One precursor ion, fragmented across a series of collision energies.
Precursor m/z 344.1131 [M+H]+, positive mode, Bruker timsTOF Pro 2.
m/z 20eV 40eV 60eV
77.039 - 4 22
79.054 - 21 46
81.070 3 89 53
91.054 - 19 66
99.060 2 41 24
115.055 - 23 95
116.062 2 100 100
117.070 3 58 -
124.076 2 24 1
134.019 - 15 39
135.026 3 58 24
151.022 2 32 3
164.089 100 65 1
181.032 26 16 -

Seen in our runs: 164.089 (C7H12F2NO+) tops the low-energy scan, 116.062 (C9H8+) tops the high-energy scan.
Q: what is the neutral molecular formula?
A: C16H19F2NO3S
Q: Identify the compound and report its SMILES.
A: O=C(NC1CCS(=O)(=O)c2ccccc21)C1(C(F)F)CCCC1
Q: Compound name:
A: 1-(difluoromethyl)-N-(1,1-dioxo-3,4-dihydro-2H-1lambda6-benzothiopyran-4-yl)cyclopentane-1-carboxamide
